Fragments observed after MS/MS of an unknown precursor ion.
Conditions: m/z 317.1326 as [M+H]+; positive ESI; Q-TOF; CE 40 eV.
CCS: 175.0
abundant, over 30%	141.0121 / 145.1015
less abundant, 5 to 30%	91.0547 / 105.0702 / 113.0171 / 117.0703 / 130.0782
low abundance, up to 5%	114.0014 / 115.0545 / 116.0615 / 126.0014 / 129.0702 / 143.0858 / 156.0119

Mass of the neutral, [M+H]+ basis: 317.1326 - 1.0073 = 316.1253 Da
Got 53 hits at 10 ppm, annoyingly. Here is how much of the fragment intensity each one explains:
C14H21FN2O3S -1.2 ppm, 99%
C17H20N2O2S +2.5 ppm, 99%
C16H22ClFO3 +3.7 ppm, 91%
C10H17FN8OS +7.3 ppm, 97%
Tie-break: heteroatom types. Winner C17H20N2O2S (+2.5 ppm, RDBE 9); runner-up C14H21FN2O3S needs more element kinds.
Subformula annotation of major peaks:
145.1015 C11H13+, loss of C6H8N2O2S
141.0121 C5H5N2OS+, loss of C12H16O
130.0782 C10H10+, loss of C7H11N2O2S
117.0703 C9H9+, loss of C8H12N2O2S
91.0547 C7H7+, loss of C10H14N2O2S; benzyl/tropylium
With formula C17H20N2O2S, the structure that explains the spectrum is c1ccc2c(c1)C(C)(C)CC2NC(=O)c1scnc1COC.
